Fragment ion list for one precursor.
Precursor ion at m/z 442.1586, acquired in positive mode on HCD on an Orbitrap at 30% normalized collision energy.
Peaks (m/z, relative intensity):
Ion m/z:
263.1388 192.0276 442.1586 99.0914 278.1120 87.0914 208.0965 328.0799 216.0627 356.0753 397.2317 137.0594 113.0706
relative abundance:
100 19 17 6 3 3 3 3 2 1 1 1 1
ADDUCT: [M+H]+
FORMULA: C23H24FN3O3S
SMILES: COc1ccccc1OCC(=O)N1CCN(Cc2nc(-c3ccc(F)cc3)cs2)CC1
